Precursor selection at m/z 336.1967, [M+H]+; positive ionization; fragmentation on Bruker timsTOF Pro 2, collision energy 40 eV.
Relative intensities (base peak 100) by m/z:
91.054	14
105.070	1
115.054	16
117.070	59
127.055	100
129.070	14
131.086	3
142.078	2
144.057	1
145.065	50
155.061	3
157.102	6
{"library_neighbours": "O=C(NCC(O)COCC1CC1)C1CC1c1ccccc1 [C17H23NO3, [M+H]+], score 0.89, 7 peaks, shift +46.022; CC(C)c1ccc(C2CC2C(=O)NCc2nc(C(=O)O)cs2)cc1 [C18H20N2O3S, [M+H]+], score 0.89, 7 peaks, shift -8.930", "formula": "C22H25NO2", "fragments": "145.065 C10H9O+; 127.055 C10H7+; 117.070 C9H9+; 115.054 C9H7+; 91.054 C7H7+", "smiles": "C1CC(CNC(=O)C2CC2c2ccccc2)(c2ccccc2)CCO1"}
